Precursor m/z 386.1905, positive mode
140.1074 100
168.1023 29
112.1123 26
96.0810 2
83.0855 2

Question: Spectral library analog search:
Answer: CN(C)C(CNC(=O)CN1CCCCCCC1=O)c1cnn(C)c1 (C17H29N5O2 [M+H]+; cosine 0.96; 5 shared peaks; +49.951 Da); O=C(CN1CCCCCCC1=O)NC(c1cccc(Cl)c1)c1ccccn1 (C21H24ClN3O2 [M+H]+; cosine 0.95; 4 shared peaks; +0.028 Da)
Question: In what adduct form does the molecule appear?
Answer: [M+H]+
Question: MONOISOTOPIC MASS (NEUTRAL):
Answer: 385.1824
Question: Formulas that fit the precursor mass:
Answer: C12H29FN7O2PS (+1.9 ppm), C21H27N3O2S (+2.1 ppm), C11H25F2N9O2S (+3.2 ppm); 73 CHNOPSFCl formulas within 10 ppm
Question: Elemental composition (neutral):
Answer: C21H27N3O2S
Question: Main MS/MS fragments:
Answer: 168.1023 C9H14NO2+; 140.1074 C8H14NO+; 112.1123 C7H14N+
Question: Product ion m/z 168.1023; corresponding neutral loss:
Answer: C12H14N2S
Question: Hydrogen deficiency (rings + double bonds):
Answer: 10
Question: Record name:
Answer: N-{2-[4-(2-methyl-1,3-thiazol-4-yl)phenyl]ethyl}-2-(2-oxoazocan-1-yl)acetamide
Question: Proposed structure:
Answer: c1(-c2csc(C)n2)ccc(CCNC(=O)CN2CCCCCCC2=O)cc1
Question: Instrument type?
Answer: Bruker timsTOF Pro 2
Question: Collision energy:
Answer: 40 eV
Question: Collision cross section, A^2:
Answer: 186.5
